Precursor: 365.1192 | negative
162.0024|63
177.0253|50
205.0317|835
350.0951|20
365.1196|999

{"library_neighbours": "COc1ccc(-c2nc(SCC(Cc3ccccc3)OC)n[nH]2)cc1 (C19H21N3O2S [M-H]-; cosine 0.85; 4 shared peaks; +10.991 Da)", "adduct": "[M-H]-", "candidate_formulas": "C18H18N6OS (+0.5 ppm), C10H22N8O3S2 (+2.3 ppm), C11H23N6O4PS (+7.0 ppm); 111 CHNOPSFCl formulas within 10 ppm", "formula": "C18H18N6OS", "smiles": "COc1ccc(-c2nnc(SCc3cn4c(C)cc(C)nc4n3)[nH]2)cc1", "instrument": "Bruker timsTOF Pro 2", "collision_energy": "20 eV", "ccs": "192.8"}
